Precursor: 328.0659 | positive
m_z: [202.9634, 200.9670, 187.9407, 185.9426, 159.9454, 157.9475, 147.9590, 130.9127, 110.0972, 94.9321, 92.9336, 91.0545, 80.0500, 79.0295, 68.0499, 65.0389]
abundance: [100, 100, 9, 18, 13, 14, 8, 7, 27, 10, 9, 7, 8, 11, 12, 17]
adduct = [M+H]+
formula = C13H18BrN3O2
name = 1-(4-bromo-3-ethyl-1H-pyrazole-5-carbonyl)-3-cyclopropylpyrrolidin-3-ol
smiles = CCc1n[nH]c(C(=O)N2CCC(O)(C3CC3)C2)c1Br
instrument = Bruker timsTOF Pro 2
collision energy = 60 eV
ccs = 165.1
